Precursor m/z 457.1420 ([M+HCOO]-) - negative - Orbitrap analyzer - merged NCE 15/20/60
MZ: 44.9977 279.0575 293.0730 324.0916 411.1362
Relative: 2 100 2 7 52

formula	C22H21FN2O5
smiles	CCOC(=O)COc1cc(-c2ccc(F)cc2)nc2ccc(NC(=O)COC)cc12
name	ETHYL 2-{[2-(4-FLUOROPHENYL)-6-(2-METHOXYACETAMIDO)QUINOLIN-4-YL]OXY}ACETATE
